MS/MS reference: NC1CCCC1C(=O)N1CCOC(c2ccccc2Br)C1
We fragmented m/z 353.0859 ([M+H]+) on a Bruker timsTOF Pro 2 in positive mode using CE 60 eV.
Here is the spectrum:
Strong at m/z 104.063; 117.070; 118.066; 119.074; 130.066; 144.081; 168.964.
Medium at m/z 132.081.
